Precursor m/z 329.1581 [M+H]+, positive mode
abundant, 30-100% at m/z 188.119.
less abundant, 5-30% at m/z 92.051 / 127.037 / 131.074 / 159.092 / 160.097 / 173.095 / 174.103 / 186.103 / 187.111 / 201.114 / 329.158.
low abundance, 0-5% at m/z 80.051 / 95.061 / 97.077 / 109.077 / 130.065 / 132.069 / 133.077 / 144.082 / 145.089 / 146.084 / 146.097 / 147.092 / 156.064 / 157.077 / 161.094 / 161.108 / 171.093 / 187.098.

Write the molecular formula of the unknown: C18H18F2N4
Report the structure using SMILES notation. Cc1cc(C)n(-c2ccc(CNCc3cc(F)ccc3F)cn2)n1
MS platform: Bruker timsTOF Pro 2
CE: 40 eV
Collision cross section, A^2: 174.9
